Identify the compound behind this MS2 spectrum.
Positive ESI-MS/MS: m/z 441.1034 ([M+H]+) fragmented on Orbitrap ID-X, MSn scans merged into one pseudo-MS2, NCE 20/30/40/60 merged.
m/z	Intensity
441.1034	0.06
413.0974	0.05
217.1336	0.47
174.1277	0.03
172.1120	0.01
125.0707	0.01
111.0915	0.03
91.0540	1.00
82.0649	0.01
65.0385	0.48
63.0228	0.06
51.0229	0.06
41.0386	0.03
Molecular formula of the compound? C20H21BrN6O
Structure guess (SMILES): n1(-c2ccc(Br)cc2)nnc(C(=O)NC2CCN(Cc3ccccc3)CC2)n1
